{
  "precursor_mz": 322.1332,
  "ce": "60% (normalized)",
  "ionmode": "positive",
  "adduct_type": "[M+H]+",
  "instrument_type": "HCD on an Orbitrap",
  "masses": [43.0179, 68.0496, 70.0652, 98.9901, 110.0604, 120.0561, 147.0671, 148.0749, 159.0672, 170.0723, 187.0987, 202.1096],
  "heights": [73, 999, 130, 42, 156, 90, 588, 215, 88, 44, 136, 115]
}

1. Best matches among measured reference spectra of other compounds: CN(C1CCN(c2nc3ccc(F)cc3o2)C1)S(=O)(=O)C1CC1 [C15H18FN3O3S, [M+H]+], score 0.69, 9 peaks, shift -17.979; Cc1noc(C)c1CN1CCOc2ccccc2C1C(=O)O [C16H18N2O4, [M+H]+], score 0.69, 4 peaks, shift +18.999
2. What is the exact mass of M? 321.1259
3. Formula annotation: C14H19N5O2S
4. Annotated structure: Cc1nnsc1C(=O)N1CCN(Cc2c(C)noc2C)CC1
